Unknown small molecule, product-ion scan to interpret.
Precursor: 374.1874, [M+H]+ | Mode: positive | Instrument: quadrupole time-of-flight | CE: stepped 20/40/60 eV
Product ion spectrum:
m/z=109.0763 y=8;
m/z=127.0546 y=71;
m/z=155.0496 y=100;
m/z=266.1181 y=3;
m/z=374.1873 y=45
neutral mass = 373.1790
precursor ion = C23H24N3O2+
fragments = 155.0496 C11H7O+; 127.0546 C10H7+; 109.0763 C6H9N2+
formula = C23H23N3O2
rdbe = 14
groups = amide; benzene ring; pyridine; piperidine
smiles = Cc1cccnc1NC(=O)C1CCCN(C(=O)c2cccc3ccccc23)C1
